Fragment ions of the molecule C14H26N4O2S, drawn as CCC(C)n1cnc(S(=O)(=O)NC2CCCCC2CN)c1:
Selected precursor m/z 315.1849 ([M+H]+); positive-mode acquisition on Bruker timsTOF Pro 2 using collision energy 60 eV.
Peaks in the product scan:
mz,intensity
130.9919,100
95.0862,23
149.0024,6
148.0193,5
87.0017,4
187.0541,4
93.0704,4
96.0819,2
Ion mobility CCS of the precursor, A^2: 178.4
